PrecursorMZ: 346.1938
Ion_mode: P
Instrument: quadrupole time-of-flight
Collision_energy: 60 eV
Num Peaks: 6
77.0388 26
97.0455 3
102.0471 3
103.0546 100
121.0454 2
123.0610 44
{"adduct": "[M+H]+", "formula": "C19H24FN3O2", "fragments": "123.0610 C8H8F+, 103.0546 C8H7+, 77.0388 C6H5+", "diagnostic_ions": "77.0388 = phenyl", "smiles": "COC1(c2nc(C3CC3)no2)CCN(C(C)c2ccccc2F)CC1", "name": "4-(3-cyclopropyl-1,2,4-oxadiazol-5-yl)-1-[1-(2-fluorophenyl)ethyl]-4-methoxypiperidine"}
